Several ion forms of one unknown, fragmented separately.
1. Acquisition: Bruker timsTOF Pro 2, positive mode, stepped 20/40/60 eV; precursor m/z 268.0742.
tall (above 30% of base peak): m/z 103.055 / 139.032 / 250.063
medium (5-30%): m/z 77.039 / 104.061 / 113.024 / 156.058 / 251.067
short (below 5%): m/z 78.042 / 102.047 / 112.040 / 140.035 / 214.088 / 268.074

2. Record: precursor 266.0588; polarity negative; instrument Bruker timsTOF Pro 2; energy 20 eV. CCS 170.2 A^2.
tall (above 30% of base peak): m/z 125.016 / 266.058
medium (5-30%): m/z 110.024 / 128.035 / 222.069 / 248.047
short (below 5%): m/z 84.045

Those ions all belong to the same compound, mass 267.0669 from 268.0742 as [M+H]+; 267.0661 from 266.0588 as [M-H]-.
{"formula": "C13H14ClNO3", "fragments": "from the [M+H]+ precursor, 250.063 C13H13ClNO2+; 139.032 C8H8Cl+; 113.024 C5H5O3+; 103.055 C8H7+; 77.039 C6H5+", "name": "2-{[2-(2-chlorophenyl)ethyl]carbamoyl}cyclopropane-1-carboxylic acid", "smiles": "O=C(O)C1CC1C(=O)NCCc1ccccc1Cl"}
